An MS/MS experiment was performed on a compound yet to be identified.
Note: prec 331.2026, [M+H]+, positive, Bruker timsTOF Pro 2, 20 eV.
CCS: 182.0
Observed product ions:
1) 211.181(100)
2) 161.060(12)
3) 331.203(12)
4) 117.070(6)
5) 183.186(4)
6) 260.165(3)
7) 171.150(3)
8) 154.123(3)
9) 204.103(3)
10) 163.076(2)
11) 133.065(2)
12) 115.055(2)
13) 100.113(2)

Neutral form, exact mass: 330.1943. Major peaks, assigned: 260.165 C16H22NO2+; 161.060 C10H9O2+; 117.070 C9H9+. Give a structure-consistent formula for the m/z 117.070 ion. C9H9+. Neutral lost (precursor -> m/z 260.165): C3H5NO. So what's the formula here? C19H26N2O3. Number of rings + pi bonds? 8. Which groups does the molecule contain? amide, lactam, benzene ring, piperazine. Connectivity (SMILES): CC(C)CN1CCN(C(=O)c2ccccc2OC2CC2)C(C)C1=O.
